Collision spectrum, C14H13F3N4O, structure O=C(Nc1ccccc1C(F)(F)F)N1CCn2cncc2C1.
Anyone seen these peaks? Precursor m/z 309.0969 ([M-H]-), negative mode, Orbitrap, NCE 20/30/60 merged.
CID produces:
below 5% | 41.998 [CNO-], 93.045 [C5H5N2-], 120.025 [C7H3FN-], 120.056 [C6H6N3-], 140.031 [C7H4F2N-]
5-30% | 67.030 [C3H3N2-], 122.072 [C6H8N3-], 186.016, 229.059
above 30% of base peak | 160.037 [C7H5F3N-], 309.096 [C14H12F3N4O-]
